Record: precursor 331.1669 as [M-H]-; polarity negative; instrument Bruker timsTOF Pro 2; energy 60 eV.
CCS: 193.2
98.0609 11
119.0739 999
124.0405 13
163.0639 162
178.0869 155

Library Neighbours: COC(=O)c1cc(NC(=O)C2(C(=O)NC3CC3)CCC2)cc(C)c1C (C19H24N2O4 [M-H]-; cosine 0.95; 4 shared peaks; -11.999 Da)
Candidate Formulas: C18H30ClFS (+0.3 ppm), C18H24N2O4 (+1.7 ppm), C17H29ClO4 (-3.8 ppm), C16H29FN2S2 (-4.3 ppm), C13H22F2N6O2 (-9.2 ppm); 35 CHNOPSFCl formulas within 10 ppm
Formula: C18H24N2O4
Smiles: COC(=O)c1cc(NC(=O)C(C)NC(=O)C2CCC2)cc(C)c1C
